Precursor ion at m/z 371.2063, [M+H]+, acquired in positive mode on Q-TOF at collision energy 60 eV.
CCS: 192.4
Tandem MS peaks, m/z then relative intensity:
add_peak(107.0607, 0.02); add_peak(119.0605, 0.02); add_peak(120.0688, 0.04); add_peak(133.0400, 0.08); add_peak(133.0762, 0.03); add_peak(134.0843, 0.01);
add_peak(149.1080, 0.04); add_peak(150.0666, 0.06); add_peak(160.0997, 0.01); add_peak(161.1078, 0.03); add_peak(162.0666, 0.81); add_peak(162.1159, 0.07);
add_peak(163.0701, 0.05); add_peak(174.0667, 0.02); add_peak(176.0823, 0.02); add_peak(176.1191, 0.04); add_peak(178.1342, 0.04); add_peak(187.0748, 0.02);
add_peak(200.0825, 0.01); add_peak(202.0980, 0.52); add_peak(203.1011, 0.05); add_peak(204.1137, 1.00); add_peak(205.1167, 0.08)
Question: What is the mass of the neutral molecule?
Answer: 370.1980
Question: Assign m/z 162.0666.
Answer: C8H8N3O+
Question: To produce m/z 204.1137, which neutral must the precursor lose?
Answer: C7H12F3N
Question: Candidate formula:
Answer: C18H25F3N4O
Question: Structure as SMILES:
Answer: O=C(NCc1ccnc(N2CCCC2)c1)NC1CCC(C(F)(F)F)CC1
Question: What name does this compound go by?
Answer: 1-{[2-(pyrrolidin-1-yl)pyridin-4-yl]methyl}-3-[4-(trifluoromethyl)cyclohexyl]urea
